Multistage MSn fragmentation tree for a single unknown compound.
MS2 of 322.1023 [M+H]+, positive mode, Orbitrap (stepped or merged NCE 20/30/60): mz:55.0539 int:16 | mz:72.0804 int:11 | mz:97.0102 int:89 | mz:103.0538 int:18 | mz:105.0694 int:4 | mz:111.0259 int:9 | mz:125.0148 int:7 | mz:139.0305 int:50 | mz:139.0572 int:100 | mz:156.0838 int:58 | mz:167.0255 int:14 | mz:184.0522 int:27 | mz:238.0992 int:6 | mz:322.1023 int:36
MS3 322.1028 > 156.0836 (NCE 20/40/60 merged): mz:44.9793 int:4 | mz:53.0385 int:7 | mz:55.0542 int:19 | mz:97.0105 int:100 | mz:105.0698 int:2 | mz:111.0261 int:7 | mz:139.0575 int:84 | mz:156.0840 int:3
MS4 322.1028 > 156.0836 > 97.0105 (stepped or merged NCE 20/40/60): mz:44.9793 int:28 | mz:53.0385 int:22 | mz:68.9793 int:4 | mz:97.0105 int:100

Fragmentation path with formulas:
C17H21ClNOS+ -(C9H7ClO)-> C8H14NS+ -(C3H9N)-> C5H5S+
1. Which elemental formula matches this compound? C17H20ClNOS
2. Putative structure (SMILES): CC(C)(CNC(=O)CCc1cccc(Cl)c1)c1ccsc1
